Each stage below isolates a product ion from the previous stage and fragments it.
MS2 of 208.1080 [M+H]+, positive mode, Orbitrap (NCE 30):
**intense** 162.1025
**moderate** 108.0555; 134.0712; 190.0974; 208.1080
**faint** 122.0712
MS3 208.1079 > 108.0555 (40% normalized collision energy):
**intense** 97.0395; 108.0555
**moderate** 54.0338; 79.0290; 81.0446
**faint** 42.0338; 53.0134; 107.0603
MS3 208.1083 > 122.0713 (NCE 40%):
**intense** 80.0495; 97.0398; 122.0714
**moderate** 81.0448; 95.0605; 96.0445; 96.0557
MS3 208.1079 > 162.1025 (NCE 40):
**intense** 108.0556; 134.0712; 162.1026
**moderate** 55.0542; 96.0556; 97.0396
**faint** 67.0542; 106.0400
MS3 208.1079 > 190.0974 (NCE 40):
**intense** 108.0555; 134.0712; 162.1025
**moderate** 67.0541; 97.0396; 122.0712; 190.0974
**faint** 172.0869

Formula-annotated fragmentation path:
C10H14N3O2+ -(C5H8O2)-> C5H6N3+
C10H14N3O2+ -(C4H6O2)-> C6H8N3+
C10H14N3O2+ -(CH2O2)-> C9H12N3+
C10H14N3O2+ -(H2O)-> C10H12N3O+
FORMULA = C10H13N3O2
SMILES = O=C(O)C1CCCN(c2ncccn2)C1
NAME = 1-(pyrimidin-2-yl)piperidine-3-carboxylic acid
